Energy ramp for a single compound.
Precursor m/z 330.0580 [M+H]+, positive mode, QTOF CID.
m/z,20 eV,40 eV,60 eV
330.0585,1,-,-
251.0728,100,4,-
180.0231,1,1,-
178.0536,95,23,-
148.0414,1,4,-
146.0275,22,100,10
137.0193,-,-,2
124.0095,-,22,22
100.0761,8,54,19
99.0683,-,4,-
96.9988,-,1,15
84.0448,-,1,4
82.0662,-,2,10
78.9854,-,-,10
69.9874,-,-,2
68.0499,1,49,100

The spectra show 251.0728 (C11H13N3O2S+) as the strongest signal at low energy, with 68.0499 (C4H6N+) taking its place at high energy.
Question: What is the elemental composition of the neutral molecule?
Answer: C12H15N3O4S2
Question: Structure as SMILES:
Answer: COC1CC(c2nc(-c3cccs3)no2)N(S(C)(=O)=O)C1
